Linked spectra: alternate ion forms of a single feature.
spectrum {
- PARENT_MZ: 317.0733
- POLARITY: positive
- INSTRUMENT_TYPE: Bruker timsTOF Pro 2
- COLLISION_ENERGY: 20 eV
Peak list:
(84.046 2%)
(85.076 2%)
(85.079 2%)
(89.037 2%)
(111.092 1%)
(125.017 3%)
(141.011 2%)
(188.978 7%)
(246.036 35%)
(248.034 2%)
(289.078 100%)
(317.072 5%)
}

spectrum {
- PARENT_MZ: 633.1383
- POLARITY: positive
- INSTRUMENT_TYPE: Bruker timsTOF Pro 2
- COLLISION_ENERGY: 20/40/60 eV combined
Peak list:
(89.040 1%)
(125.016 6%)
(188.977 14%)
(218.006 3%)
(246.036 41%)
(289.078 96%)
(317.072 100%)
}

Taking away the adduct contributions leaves 316.0660 from 317.0733 as [M+H]+; 316.0655 from 633.1383 as [2M+H]+.
Molecular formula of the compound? C13H17ClN2O3S
Main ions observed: from the [M+H]+ precursor, 289.078 C12H18ClN2O2S+; 246.036 C10H13ClNO2S+; 188.978 C7H6ClO2S+
Can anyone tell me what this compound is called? 4-(2-chloro-6-methylbenzenesulfonyl)-3-methyl-1,4-diazepan-2-one
Propose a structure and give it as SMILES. Cc1cccc(Cl)c1S(=O)(=O)N1CCCNC(=O)C1C
